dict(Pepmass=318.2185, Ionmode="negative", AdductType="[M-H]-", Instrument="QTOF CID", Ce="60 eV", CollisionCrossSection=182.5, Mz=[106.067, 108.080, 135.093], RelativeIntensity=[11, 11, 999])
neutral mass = 319.2260
candidate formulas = C18H29N3O2 (-0.6 ppm), C11H29N9S (-2.8 ppm), C11H26FN9O (+4.2 ppm), C15H30FN3O3 (-4.2 ppm), C14H25N9 (+7.8 ppm); 9 CHNOPSFCl formulas within 10 ppm
formula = C18H29N3O2
rdbe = 6
smiles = Cc1cc(C)c(NC(=O)NC(C)(CO)C2CCCCC2)c(C)n1
